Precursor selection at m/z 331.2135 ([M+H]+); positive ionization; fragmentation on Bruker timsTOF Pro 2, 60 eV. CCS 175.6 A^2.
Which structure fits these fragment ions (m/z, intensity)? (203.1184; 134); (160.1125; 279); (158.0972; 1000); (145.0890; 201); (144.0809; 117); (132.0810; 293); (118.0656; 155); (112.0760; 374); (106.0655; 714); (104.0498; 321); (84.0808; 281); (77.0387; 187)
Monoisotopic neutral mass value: 330.2056. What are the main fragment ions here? 158.0972 C11H12N+, 132.0810 C9H10N+, 112.0760 C6H10NO+, 106.0655 C7H8N+, 104.0498 C7H6N+. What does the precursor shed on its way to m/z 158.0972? C7H15N3O2. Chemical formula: C18H26N4O2. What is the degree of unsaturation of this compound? 8. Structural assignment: NC(=O)C1CCN(C(=O)NCC2CCN(c3ccccc3)C2)CC1. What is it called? N1-[(1-phenylpyrrolidin-3-yl)methyl]piperidine-1,4-dicarboxamide.
